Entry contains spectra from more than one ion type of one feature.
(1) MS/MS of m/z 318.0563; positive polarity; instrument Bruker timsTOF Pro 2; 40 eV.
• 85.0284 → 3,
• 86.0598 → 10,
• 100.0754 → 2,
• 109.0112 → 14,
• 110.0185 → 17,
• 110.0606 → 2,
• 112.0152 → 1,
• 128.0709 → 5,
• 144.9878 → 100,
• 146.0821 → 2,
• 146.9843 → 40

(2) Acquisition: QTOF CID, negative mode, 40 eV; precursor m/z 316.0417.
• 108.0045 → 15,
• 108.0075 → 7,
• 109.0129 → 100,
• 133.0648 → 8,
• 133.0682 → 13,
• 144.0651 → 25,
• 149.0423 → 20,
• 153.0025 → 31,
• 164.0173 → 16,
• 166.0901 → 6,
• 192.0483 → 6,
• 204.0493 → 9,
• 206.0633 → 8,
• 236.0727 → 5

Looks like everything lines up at 317.0490 from 318.0563 as [M+H]+, 317.0490 from 316.0417 as [M-H]- neutral.
FORMULA: C13H16ClNO4S
FRAGMENTS: from the [M+H]+ precursor, 144.9878 C6H6ClS+; 128.0709 C6H10NO2+; 110.0185 C6H6S+; 109.0112 C6H5S+; 86.0598 C4H8NO+
SMILES: CC(C(=O)N1CCOC(CC(=O)O)C1)c1ccc(Cl)s1
